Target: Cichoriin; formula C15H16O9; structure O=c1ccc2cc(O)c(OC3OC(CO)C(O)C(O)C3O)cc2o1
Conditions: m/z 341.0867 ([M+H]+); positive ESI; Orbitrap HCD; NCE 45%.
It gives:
HIGH (> 30 %): 179.0339 [C9H7O4+]
MID (5–30 %): 123.0439
LOW (≤ 5 %): 133.0282 [C8H5O2+]	151.0389 [C8H7O3+]
